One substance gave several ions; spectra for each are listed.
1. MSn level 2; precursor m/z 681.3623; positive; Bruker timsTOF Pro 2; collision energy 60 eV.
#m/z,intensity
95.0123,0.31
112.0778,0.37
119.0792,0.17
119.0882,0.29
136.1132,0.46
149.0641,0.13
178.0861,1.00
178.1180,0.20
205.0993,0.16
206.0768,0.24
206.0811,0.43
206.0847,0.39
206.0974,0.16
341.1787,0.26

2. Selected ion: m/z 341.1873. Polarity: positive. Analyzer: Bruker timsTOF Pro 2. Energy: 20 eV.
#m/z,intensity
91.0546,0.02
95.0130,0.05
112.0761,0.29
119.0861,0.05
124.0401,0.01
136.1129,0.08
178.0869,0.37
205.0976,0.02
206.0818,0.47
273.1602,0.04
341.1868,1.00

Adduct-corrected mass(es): 340.1775 from 681.3623 as [2M+H]+, 340.1800 from 341.1873 as [M+H]+.
FORMULA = C20H24N2O3
FRAGMENTS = from the [2M+H]+ precursor, 136.1132 C9H14N+, 119.0882 C9H11+, 112.0778 C6H10NO+
SMILES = C(NC(=O)C1CCN(C(=O)c2ccco2)CC1)C(C)c1ccccc1
NAME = 1-(furan-2-carbonyl)-N-(2-phenylpropyl)piperidine-4-carboxamide
